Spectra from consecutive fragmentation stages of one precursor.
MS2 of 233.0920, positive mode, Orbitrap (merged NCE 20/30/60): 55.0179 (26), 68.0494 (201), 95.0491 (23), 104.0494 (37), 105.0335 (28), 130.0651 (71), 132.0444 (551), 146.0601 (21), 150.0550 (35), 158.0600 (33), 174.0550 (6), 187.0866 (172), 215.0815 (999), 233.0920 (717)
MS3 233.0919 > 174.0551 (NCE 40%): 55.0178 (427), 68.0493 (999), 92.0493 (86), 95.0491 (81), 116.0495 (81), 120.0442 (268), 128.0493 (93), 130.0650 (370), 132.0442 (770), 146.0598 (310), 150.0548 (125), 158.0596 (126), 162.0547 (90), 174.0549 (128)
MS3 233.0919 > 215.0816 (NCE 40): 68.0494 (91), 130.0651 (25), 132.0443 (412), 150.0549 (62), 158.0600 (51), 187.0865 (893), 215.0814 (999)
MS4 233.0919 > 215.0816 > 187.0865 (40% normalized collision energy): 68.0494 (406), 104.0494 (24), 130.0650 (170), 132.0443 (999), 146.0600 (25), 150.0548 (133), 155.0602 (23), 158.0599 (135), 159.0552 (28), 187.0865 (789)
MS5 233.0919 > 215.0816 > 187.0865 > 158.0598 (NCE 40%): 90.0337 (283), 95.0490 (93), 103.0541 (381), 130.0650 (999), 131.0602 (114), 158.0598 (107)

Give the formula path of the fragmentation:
C12H13N2O3+ -(C2H5NO)-> C10H8NO2+
C12H13N2O3+ -(H2O)-> C12H11N2O2+ -(CO)-> C11H11N2O+ -(CH3N)-> C10H8NO+
ADDUCT	[M+H]+
FORMULA	C12H12N2O3
SMILES	Cn1c(CCC(=O)O)nc2ccccc2c1=O
